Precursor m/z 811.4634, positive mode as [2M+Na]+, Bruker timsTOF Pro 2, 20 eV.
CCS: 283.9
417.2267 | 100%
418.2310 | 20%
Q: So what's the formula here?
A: C23H30N4O2
Q: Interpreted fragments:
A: 417.2267 C23H30N4NaO2+
